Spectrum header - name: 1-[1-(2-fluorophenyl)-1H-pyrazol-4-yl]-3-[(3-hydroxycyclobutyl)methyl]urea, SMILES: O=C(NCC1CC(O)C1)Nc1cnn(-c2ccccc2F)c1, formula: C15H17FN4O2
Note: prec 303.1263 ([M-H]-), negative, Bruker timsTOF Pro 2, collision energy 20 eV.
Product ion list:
82.030|2;84.045|11;96.046|9;98.061|34;126.055|47;149.052|50;156.056|5;176.063|100;182.036|7;202.042|12;303.127|10
